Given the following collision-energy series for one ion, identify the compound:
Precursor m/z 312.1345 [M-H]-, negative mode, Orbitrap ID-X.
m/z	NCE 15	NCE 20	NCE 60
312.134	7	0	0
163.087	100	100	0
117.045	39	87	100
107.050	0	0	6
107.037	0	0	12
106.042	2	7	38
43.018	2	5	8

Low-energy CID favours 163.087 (C9H11N2O-), whereas high-energy CID favours 117.045 (C7H5N2-).
Fragments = 163.087 C9H11N2O-, 117.045 C7H5N2-, 107.037 C6H5NO-
Formula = C17H19N3O3
Smiles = CCOc1ccccc1C=NNC(=O)Nc1ccc(OC)cc1
